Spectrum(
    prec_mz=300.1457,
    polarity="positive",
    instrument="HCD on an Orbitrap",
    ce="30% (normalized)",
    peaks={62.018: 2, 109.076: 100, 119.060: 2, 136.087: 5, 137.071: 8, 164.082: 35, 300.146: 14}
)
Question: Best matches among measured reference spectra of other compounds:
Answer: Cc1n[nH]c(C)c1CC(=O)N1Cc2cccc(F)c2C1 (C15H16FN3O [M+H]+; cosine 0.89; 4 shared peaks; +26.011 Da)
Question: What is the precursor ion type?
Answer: [M+H]+
Question: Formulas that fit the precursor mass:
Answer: C15H17N5O2 (+0.7 ppm), C12H26FNO2S2 (-1.6 ppm), C15H25NOS2 (+2.2 ppm), C10H20F3N5S (-2.4 ppm), C12H18FN5O3 (-3.2 ppm); 11 CHNOPSFCl formulas within 5 ppm
Question: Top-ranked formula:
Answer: C15H17N5O2
Question: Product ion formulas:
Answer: 164.082 C8H10N3O+; 137.071 C7H9N2O+; 109.076 C6H9N2+
Question: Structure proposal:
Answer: Cn1cc(NC(=O)Cc2cn(C)nc2C)c(-c2ccco2)n1
